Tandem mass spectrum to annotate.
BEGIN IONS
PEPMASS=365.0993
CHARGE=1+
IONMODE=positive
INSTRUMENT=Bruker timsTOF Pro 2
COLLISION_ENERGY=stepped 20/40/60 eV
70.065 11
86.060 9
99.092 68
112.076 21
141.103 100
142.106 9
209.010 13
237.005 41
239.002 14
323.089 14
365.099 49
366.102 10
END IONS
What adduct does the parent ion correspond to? [M+H]+
Which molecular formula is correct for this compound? C14H16ClF3N4O2
What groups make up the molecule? amide; tertiary amine; pyridine; piperazine; trifluoromethyl; aryl chloride
Structure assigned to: 2-(4-acetylpiperazin-1-yl)-N-[3-chloro-5-(trifluoromethyl)pyridin-2-yl]acetamide
2D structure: FC(F)(F)c1cnc(NC(=O)CN2CCN(C(C)=O)CC2)c(Cl)c1
